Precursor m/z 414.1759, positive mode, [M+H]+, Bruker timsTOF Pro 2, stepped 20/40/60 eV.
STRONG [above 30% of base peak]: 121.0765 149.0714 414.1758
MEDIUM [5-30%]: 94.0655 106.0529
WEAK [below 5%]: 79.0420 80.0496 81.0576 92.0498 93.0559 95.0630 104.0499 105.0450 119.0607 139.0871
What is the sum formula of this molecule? C18H22F3N5O3. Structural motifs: amide, methoxy, aniline nitrogen, pyridine, piperidine, trifluoromethyl. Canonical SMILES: COC1(c2nc(CC(F)(F)F)no2)CCN(C(=O)c2ccc(N(C)C)cn2)CC1.
